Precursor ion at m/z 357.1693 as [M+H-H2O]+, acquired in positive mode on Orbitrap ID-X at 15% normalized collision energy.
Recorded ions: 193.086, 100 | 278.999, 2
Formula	C21H26O6
Precursor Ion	C21H25O5+
Groups	phenol; alcohol; methoxy; benzene ring
Smiles	c1(C(O)C(C)Oc2c(OC)cc(CC=C)cc2OC)ccc(O)c(OC)c1
Name	Myrislignan
Main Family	Myristicaceae
